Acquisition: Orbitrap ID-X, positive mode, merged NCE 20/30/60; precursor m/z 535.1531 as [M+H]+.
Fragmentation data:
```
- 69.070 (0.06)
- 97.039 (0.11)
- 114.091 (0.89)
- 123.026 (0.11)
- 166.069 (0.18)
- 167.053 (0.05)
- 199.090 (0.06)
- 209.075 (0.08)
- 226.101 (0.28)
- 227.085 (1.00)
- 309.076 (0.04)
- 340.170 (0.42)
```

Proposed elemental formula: C20H30N4O9S2. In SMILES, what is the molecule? C12NC(=O)NC1CSC2CCCCC(=O)NCCCCCC(=O)ON1C(=O)CC(S(=O)(=O)O)C1=O. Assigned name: Sulfo-nhs-LC-biotin.
